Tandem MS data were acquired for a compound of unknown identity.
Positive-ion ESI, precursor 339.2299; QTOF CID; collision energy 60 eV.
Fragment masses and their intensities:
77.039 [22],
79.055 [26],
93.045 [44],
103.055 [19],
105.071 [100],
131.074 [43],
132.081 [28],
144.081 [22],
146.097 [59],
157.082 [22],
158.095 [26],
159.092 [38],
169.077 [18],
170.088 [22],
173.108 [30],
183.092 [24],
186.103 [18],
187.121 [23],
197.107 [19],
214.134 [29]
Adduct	[M+H]+
Formula	C19H26N6
Smiles	Cc1ccc(C)c(-n2ncc(NCc3ncnn3C(C)(C)C)c2C)c1
